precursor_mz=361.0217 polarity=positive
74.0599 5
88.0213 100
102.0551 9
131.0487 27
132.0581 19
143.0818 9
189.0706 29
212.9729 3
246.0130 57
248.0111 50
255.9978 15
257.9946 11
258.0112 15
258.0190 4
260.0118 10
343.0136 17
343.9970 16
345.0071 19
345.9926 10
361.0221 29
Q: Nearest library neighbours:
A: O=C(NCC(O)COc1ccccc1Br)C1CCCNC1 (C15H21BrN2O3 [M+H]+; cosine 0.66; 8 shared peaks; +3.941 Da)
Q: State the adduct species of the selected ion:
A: [M+H]+
Q: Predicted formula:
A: C13H17BrN2O3S
Q: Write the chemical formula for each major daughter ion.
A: 246.0130 C9H13BrNO2+; 189.0706 C7H13N2O2S+; 132.0581 C9H8O+; 131.0487 C9H7O+; 88.0213 C3H6NS+
Q: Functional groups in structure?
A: amide; alcohol; secondary amine; thioether; benzene ring; aryl bromide
Q: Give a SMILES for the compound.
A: O=C(NCC(O)COc1ccccc1Br)C1CSCN1
Q: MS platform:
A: Bruker timsTOF Pro 2
Q: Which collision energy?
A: stepped 20/40/60 eV
Q: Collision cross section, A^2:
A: 171.5
